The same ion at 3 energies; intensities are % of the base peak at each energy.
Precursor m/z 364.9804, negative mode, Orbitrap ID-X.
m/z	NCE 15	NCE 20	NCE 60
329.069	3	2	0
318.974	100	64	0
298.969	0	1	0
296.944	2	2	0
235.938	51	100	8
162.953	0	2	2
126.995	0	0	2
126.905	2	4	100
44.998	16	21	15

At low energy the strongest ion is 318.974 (C10H9FIN2O-), but at high energy 126.905 (I-) outgrows it.
{"adduct": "[M+HCOO]-", "formula": "C10H10FIN2O", "smiles": "O=C(Nc1ccc(I)cc1F)NC1CC1"}
